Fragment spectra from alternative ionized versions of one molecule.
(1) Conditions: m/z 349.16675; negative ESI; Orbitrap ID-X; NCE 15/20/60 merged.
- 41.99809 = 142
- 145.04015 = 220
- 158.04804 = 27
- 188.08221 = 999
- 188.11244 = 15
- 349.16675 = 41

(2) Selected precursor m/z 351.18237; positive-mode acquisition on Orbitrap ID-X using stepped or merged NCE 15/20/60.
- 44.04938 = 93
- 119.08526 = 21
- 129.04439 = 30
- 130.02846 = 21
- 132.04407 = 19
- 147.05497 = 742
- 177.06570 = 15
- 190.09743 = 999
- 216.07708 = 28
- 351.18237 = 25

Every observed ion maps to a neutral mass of 350.1740 from 349.16675 as [M-H]-, 350.1751 from 351.18237 as [M+H]+.
1. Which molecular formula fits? C20H22N4O2
2. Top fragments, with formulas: from the [M+H]+ precursor, 190.09743 C10H12N3O+, 147.05497 C8H7N2O+, 129.04439 C8H5N2+, 44.04938 C2H6N+
3. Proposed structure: c1(CN(C)C(=O)NCCc2cccc(C)c2)nc2ccccc2c(=O)[nH]1
